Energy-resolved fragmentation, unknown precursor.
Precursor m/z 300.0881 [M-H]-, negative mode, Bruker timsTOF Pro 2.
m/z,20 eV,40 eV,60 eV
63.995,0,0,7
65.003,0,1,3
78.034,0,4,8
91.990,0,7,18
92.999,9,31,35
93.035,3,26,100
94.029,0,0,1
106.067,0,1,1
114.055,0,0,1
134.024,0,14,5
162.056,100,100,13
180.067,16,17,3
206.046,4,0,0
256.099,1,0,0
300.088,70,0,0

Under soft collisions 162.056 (C9H8NO2-) leads; under hard collisions 93.035 (C6H5O-) leads.
Which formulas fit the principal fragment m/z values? 180.067 C9H10NO3-, 162.056 C9H8NO2-, 134.024 C7H4NO2-, 93.035 C6H5O-, 92.999 C5HO2-, 91.990 C5O2-. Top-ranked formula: C16H15NO5. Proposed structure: O=C(O)C1CCCN1C(=O)c1ccc(Oc2ccccc2)o1.
